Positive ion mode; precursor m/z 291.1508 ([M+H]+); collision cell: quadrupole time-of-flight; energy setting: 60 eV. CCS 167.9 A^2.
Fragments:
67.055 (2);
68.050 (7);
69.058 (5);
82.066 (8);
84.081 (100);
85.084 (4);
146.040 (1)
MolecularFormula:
C16H19FN2O2
Annotated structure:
CC(=O)N1CCC(C)(C(=O)N2CCc3c(F)cccc32)C1
